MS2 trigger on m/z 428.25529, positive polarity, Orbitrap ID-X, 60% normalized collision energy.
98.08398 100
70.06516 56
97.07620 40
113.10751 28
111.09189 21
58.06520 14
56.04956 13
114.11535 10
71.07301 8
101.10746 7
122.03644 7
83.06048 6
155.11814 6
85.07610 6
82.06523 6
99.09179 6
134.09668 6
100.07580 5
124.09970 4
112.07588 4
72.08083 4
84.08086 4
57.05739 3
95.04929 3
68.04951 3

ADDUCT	[M+H]+
NEUTRAL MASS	427.2471
FORMULA	C24H33N3O4
CLASS	Phenol ethers / Anisoles
NAME	ranolazine
SMILES	COc1ccccc1OCC(O)CN1CCN(CC(=O)Nc2c(C)cccc2C)CC1
